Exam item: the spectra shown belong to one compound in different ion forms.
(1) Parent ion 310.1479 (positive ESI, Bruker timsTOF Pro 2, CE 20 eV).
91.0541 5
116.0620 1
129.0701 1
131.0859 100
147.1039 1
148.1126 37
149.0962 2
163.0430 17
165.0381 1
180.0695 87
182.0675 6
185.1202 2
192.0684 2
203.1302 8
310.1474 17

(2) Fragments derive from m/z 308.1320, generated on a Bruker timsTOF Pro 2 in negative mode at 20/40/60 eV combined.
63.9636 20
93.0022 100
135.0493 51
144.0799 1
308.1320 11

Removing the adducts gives 309.1406 from 310.1479 as [M+H]+; 309.1393 from 308.1320 as [M-H]-.
1. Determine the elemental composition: C16H23NO3S
2. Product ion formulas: from the [M+H]+ precursor, 203.1302 C13H17NO+, 180.0695 C6H14NO3S+, 163.0430 C6H11O3S+, 148.1126 C10H14N+, 131.0859 C10H11+
3. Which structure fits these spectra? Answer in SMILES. CCCS(=O)(=O)C(C)C(=O)NCC1(c2ccccc2)CC1
